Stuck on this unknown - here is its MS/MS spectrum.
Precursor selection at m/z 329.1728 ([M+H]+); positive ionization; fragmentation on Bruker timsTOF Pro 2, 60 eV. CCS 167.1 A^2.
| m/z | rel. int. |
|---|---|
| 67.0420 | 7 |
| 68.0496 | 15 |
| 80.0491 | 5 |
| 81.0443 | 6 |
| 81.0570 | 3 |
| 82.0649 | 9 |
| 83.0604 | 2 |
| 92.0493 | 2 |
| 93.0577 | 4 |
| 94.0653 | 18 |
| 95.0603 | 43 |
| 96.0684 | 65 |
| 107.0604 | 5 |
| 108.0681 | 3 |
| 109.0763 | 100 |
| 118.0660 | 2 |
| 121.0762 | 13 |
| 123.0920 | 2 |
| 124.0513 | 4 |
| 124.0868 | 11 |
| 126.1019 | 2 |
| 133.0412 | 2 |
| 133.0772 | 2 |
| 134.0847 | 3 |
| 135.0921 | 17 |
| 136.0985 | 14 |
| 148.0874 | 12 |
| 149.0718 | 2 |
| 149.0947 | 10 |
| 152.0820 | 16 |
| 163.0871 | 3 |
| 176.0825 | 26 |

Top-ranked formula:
C16H20N6O2
SMILES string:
c1ncc(CCNC(=O)Cc2c(C)nc3cc(=O)[nH]n3c2C)n1C
